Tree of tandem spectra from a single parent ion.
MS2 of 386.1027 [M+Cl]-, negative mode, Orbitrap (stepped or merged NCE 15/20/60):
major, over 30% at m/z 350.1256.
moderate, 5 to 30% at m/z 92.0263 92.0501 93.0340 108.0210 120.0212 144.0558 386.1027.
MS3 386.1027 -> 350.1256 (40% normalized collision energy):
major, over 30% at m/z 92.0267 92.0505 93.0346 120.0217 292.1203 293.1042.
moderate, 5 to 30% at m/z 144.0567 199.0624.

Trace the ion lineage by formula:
C18H17ClN5O3- -(ClH)-> C18H16N5O3-
- what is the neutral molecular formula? C18H17N5O3
- Predicted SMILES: NC(=O)COc1ccc(C(=O)NCc2ccnc(-n3ccnc3)c2)cc1
